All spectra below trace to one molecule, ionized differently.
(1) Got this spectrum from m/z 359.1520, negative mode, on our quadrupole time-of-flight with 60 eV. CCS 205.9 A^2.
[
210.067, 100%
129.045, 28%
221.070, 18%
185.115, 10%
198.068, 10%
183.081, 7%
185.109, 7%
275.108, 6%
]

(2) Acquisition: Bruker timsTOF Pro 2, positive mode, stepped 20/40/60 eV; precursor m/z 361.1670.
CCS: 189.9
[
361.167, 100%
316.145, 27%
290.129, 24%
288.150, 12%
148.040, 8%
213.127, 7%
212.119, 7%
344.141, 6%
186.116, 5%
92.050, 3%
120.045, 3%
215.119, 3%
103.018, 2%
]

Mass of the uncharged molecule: 360.1593 from 359.1520 as [M-H]-; 360.1597 from 361.1670 as [M+H]+.
Q: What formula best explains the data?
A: C21H20N4O2
Q: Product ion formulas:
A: from the [M-H]- precursor, 221.070 C14H9N2O-, 210.067 C12H8N3O-, 198.068 C11H8N3O-, 185.109 C12H13N2-
Q: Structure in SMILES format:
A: NC(=O)c1cccc(C(=O)Nc2ccc(-c3cn4c(n3)CCCC4)cc2)c1
